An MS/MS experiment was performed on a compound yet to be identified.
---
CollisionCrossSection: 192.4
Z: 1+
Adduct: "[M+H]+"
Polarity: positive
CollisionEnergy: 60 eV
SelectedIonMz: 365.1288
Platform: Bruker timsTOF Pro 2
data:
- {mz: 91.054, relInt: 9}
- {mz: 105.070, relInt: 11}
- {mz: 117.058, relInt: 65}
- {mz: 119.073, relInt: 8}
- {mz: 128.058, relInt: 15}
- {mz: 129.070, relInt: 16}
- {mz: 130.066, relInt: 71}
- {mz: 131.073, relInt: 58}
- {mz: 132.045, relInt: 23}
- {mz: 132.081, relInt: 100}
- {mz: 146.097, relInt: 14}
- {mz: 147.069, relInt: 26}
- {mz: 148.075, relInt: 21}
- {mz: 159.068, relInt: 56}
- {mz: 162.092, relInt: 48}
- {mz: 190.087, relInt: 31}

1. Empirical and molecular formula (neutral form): C16H20N4O4S
2. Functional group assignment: lactam; aniline nitrogen; sulfonamide; benzene ring
3. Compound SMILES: CC(C)c1nnc(NS(=O)(=O)c2ccc3c(c2)C(C)(C)CC(=O)N3)o1
4. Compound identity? 4,4-dimethyl-2-oxo-N-[5-(propan-2-yl)-1,3,4-oxadiazol-2-yl]-1,2,3,4-tetrahydroquinoline-6-sulfonamide
